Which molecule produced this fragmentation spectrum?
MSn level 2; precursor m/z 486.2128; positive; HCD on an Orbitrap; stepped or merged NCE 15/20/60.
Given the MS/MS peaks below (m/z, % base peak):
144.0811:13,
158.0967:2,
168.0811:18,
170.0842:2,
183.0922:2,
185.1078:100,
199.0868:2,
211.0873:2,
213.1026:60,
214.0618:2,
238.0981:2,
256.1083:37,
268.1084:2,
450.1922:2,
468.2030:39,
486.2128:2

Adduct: [M+H-H2O]+
Formula: C27H29N5O5
Groups: lactam; alcohol; secondary amine; benzene ring; pyrimidine
Smiles: C1(O)(CC2C(=O)NC(O)(C(C)C)c3nc4ccccc4c(=O)n32)c2ccccc2N2C(=O)C(C)(C)NC21
Name: Scequinadoline I
Reported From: Pseudallescheria boydii
